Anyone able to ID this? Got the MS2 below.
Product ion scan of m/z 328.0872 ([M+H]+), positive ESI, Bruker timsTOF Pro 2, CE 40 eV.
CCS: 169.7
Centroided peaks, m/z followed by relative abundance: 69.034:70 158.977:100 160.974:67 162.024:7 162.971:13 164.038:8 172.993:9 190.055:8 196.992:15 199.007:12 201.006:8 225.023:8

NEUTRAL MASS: 327.0793
PRECURSOR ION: C16H20Cl2NO2+
FRAGMENTS: 196.992 C10H7Cl2+, 158.977 C7H5Cl2+, 69.034 C4H5O+
FORMULA: C16H19Cl2NO2
RDBE: 7
GROUPS: amide; benzene ring; aryl chloride
SMILES: O=C(NCC1(c2ccc(Cl)cc2Cl)CCOCC1)C1CC1
